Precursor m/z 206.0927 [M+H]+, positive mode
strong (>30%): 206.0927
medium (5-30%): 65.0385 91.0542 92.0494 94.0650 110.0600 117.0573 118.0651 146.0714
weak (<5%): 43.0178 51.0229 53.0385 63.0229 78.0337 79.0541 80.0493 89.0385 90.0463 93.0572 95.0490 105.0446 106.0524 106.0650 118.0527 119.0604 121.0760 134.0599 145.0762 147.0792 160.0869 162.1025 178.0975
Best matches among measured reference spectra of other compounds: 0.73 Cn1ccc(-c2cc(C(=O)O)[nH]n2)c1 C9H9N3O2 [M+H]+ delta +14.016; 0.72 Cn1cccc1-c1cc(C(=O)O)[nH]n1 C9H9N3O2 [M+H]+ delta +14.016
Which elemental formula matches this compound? C10H11N3O2
Precursor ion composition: C10H12N3O2+
What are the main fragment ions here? 178.0975 C9H12N3O+; 147.0792 C8H9N3+; 146.0714 C8H8N3+
Which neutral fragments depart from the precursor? CO (carbon monoxide) to 178.0975
rdbe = 7
SMILES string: c12c(C(=O)O)cc(C)nc1n(C)nc2C
Instrument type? Orbitrap ID-X, MSn scans merged into one pseudo-MS2
Which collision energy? stepped or merged NCE 20/40/45/60
